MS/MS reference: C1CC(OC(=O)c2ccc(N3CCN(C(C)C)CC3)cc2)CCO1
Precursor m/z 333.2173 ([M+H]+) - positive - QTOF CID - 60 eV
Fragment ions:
77.039 <5>, 91.055 <3>, 103.055 <5>, 118.066 <18>, 120.081 <31>, 146.061 <3>, 148.040 <4>, 150.055 <4>, 163.123 <3>, 164.071 <100>, 176.071 <3>, 189.103 <3>, 205.097 <2>, 207.113 <6>, 248.129 <2>
Collision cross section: 195.7
